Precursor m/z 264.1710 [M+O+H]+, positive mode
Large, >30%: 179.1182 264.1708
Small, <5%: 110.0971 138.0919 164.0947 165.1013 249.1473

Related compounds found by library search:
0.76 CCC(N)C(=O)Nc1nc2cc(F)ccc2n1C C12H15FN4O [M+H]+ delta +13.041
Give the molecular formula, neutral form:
C14H21N3O
Major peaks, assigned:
179.1182 C10H15N2O+, 164.0947 C9H12N2O+
Enter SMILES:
NC(CNC(=O)CC1CCCN1)c1ccccc1
Identify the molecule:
N-(2-amino-2-phenylethyl)-2-(pyrrolidin-2-yl)acetamide
Instrument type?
Bruker timsTOF Pro 2
Collision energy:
20 eV
Collision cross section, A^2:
157.3
